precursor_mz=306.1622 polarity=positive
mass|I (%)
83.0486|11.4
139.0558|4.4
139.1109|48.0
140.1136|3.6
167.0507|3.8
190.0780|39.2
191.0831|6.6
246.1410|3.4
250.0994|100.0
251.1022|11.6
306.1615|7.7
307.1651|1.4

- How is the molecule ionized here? [M+H]+
- Neutral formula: C16H20FN3O2
- Major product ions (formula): 250.0994 C12H13FN3O2+; 246.1410 C14H17FN3+; 190.0780 C10H9FN3+; 167.0507 C9H8FO2+; 139.0558 C8H8FO+
- Give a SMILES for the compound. COC(=O)C(Nc1cnn(C(C)(C)C)c1)c1ccccc1F
- Instrument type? Bruker timsTOF Pro 2
- Which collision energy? 20 eV
- Collision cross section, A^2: 172.7
